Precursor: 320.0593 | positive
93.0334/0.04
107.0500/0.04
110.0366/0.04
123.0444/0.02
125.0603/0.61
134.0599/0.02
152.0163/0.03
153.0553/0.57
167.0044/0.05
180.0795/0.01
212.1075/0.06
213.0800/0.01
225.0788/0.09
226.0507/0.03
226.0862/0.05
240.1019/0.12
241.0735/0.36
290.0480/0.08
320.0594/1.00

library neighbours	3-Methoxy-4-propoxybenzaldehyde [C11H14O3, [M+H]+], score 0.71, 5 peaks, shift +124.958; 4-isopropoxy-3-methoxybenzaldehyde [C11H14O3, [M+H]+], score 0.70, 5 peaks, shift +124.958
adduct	[M+H-CH3OH]+
formula	C16H17NO6S
neutral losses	CH2O (formaldehyde) to 290.0480
smiles	COC(=O)c1cccc(NS(=O)(=O)c2cc(OC)ccc2OC)c1
instrument	Bruker timsTOF Pro 2
collision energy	20 eV
ccs	163.0
